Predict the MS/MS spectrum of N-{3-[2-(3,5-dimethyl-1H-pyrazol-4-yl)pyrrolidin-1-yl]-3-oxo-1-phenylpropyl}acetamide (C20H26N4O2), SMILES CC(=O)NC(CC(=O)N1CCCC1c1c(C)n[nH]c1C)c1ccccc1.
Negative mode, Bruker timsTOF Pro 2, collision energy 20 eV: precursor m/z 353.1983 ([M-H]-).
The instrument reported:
> 30 %: 205.099 [C11H13N2O2-]	294.162 [C18H20N3O-]	353.199 [C20H25N4O2-] | 5–30 %: 146.061 [C9H8NO-]	147.093 [C9H11N2-]	206.130 [C11H16N3O-] | ≤ 5 %: 311.187 [C18H23N4O-]
